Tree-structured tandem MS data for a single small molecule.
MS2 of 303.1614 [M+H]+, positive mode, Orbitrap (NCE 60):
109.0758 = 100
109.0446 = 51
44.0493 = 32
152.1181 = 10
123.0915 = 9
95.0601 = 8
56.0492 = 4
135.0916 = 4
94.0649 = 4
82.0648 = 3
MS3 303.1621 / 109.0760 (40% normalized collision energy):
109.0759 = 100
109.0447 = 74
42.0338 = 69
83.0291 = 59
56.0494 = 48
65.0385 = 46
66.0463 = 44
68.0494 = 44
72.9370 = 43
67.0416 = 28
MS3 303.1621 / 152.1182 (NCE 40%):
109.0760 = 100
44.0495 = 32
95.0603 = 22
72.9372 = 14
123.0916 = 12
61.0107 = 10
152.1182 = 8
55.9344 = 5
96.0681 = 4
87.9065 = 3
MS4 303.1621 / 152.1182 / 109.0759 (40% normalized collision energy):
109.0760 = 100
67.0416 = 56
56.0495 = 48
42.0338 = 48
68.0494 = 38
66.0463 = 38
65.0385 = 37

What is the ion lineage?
C16H20FN4O+, minus C10H11FN2O gives C6H9N2+
C16H20FN4O+, minus C8H6FNO gives C8H14N3+, minus C2H5N gives C6H9N2+
Which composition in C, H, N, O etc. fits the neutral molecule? C16H19FN4O. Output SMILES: C1Cc2c(cnn2C)CN(C(=O)NCc2ccc(F)cc2)C1.
